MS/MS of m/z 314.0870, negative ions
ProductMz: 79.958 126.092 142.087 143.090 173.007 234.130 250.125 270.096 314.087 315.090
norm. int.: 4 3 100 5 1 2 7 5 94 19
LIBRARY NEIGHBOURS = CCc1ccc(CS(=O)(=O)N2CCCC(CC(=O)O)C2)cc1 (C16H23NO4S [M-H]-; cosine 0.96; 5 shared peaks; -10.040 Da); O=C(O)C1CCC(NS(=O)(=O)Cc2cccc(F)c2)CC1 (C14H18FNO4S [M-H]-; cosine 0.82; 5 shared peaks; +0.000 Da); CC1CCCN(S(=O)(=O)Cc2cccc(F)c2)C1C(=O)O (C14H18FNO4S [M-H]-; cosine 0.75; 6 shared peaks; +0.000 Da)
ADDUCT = [M-H]-
CANDIDATE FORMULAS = C14H18FNO4S (+0.7 ppm), C8H22N5O2PS2 (-3.1 ppm), C15H11F2N5O (+3.5 ppm), C9H21N3O5S2 (+6.4 ppm), C12H15F2N5OS (-7.2 ppm); 45 CHNOPSFCl formulas within 10 ppm
FORMULA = C14H18FNO4S
PRECURSOR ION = C14H17FNO4S-
FRAGMENTS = 270.096 C13H17FNO2S-, 142.087 C7H12NO2-, 79.958 O3S-
SMILES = C1CCN(S(=O)(=O)Cc2ccc(F)cc2)CC1CC(=O)O
NAME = 2-[(3R)-1-[(4-fluorophenyl)methanesulfonyl]piperidin-3-yl]acetic acid
INSTRUMENT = Bruker timsTOF Pro 2
COLLISION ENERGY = 20 eV
CCS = 168.5
